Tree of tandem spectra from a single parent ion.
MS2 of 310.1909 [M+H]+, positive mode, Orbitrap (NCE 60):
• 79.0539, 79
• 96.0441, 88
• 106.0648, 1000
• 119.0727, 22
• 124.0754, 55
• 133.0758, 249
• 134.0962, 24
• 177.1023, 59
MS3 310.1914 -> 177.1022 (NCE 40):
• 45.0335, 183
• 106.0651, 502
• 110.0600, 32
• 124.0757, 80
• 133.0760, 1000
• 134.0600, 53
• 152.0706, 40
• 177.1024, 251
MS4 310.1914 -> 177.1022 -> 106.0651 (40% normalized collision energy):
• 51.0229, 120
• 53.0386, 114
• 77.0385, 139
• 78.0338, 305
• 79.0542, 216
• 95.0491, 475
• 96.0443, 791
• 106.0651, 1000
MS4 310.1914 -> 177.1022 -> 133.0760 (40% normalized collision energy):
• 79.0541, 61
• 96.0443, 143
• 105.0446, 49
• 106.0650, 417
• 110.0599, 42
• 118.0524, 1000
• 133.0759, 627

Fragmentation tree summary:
C19H24N3O+ -(C9H11N)-> C10H13N2O+ -(C3H5NO)-> C7H8N+
C19H24N3O+ -(C9H11N)-> C10H13N2O+ -(C2H4O)-> C8H9N2+
From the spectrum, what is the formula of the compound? C19H23N3O
Identify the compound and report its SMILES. CCc1cccnc1C(=O)N1CCN(c2cccc(C)c2)CC1
